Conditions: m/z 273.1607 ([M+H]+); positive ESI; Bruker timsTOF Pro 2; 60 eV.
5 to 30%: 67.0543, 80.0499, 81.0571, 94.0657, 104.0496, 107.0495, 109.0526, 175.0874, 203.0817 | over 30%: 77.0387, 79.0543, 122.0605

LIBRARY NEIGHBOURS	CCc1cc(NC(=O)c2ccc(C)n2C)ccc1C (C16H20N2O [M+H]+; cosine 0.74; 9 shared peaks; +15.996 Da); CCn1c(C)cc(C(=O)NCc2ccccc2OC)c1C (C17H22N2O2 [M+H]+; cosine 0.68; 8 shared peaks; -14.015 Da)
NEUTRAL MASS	272.1525
CANDIDATE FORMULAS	C14H25O3P (-2.6 ppm), C7H22FN6O2P (+3.1 ppm), C16H20N2O2 (+3.5 ppm), C13H24ClF3 (+5.7 ppm), C11H21ClN6 (+6.6 ppm); 15 CHNOPSFCl formulas within 10 ppm
FORMULA	C16H20N2O2
DIAGNOSTIC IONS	77.0387 = phenyl
SMILES	CCOc1cc(NC(=O)C2(C#N)CCCC2)ccc1C
